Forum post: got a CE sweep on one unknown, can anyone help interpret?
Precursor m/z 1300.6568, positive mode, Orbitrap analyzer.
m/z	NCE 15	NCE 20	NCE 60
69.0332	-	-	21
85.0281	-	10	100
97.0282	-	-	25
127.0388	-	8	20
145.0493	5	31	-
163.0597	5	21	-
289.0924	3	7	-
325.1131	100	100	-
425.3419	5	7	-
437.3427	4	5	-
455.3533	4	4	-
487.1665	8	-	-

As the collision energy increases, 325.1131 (C12H21O10+) gives way to 85.0281 (C4H5O2+) as the dominant ion.
Q: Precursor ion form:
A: [M+NH4]+
Q: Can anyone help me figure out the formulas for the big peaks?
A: 325.1131 C12H21O10+, 163.0597 C6H11O5+, 145.0493 C6H9O4+, 127.0388 C6H7O3+, 97.0282 C5H5O2+, 85.0281 C4H5O2+, 69.0332 C4H5O+
Q: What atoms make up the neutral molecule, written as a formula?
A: C60H98O29
Q: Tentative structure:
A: C1CC2(C(=O)O)CC(O)C(C)(C)CC2C2=CCC3C4(C)CCC(OC5OC(CO)C(O)C(OC6OC(CO)C(O)C(OC7OC(CO)C(O)C(OC8OC(COC9OC(CO)C(O)C(O)C9O)C(O)C(O)C8O)C7O)C6O)C5O)C(C)(C)C4CCC3(C)C12C
